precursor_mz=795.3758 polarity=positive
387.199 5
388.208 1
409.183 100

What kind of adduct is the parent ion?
[2M+Na]+
Give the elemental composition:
C18H25F3N4O2
Which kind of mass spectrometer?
Bruker timsTOF Pro 2
Which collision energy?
20/40/60 eV combined
CCS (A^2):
251.9
